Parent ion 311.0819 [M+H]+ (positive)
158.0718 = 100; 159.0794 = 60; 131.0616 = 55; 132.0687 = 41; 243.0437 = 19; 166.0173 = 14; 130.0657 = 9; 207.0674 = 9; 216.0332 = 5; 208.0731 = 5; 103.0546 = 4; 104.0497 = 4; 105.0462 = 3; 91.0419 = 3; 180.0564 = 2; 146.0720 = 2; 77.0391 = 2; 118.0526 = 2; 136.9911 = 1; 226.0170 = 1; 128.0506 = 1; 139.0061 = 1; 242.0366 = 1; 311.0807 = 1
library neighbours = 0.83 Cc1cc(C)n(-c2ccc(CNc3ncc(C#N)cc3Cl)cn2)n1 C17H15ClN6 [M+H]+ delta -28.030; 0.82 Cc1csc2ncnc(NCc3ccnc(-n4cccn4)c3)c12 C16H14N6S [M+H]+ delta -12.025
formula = C15H11ClN6
precursor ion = C15H12ClN6+
fragments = 243.0437 C12H8ClN4+; 216.0332 C11H7ClN3+; 208.0731 C12H8N4+; 207.0674 C12H7N4+; 166.0173 C7H5ClN3+; 159.0794 C9H9N3+; 158.0718 C9H8N3+
groups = nitrile; pyridine; pyrazole; aryl chloride
smiles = N#Cc1cnc(NCc2ccc(-n3cccn3)nc2)c(Cl)c1
instrument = Bruker timsTOF Pro 2
collision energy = 40 eV
